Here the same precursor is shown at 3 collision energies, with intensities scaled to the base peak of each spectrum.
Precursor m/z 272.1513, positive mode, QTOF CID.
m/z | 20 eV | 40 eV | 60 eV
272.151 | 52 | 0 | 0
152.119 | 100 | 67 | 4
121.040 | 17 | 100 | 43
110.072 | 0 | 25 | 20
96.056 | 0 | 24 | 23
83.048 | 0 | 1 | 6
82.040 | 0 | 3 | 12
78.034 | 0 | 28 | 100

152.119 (C8H14N3+) dominates at low energy and 78.034 (C5H4N+) at high energy.
In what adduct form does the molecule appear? [M+H]+. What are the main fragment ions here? 152.119 C8H14N3+, 121.040 C6H5N2O+, 110.072 C5H8N3+, 96.056 C4H6N3+, 82.040 C3H4N3+, 78.034 C5H4N+. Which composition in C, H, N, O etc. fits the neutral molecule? C14H17N5O. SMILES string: CC1(C)CCc2nnc(C(=O)Nc3ccccn3)n2C1. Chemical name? 6,6-dimethyl-N-(pyridin-2-yl)-5H,6H,7H,8H-[1,2,4]triazolo[4,3-a]pyridine-3-carboxamide.
